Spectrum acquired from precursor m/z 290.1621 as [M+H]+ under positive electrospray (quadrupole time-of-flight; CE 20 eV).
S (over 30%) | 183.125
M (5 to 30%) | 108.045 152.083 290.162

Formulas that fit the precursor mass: C14H19N5O2 (+3.3 ppm), C11H23ClF3N3 (+5.4 ppm), C9H20ClN9 (+6.2 ppm), C9H19F4N5O (+7.8 ppm); 13 CHNOPSFCl formulas within 10 ppm
Which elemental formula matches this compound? C14H19N5O2
Fragmentation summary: 183.125 C8H15N4O+, 152.083 C7H10N3O+, 108.045 C6H6NO+
Connectivity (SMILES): Cc1c[nH]cc1C(=O)N(C)CC1OCCC1c1ncn[nH]1
